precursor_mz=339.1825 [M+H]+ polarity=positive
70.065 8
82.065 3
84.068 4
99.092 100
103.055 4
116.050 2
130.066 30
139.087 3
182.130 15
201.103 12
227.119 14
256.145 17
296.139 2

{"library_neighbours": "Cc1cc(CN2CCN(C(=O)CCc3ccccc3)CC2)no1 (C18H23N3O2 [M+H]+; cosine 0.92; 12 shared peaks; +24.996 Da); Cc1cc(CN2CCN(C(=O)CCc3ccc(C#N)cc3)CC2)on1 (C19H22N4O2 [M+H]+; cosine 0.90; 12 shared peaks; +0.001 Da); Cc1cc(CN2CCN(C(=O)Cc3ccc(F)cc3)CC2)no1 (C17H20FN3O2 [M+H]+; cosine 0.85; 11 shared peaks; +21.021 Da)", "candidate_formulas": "C9H23FN10OS (-2.6 ppm), C19H22N4O2 (+2.8 ppm), C15H28ClFN2O3 (-6.0 ppm), C13H27ClN4O4 (+9.3 ppm); 37 CHNOPSFCl formulas within 10 ppm", "formula": "C19H22N4O2", "precursor_ion": "C19H23N4O2+", "fragments": "256.145 C15H18N3O+, 130.066 C9H8N+, 99.092 C5H11N2+", "groups": "amide, tertiary amine, nitrile, benzene ring, piperazine", "smiles": "Cc1cc(CN2CCN(C(=O)CCc3ccc(C#N)cc3)CC2)no1", "instrument": "Bruker timsTOF Pro 2", "collision_energy": "40 eV", "ccs": "178.3"}
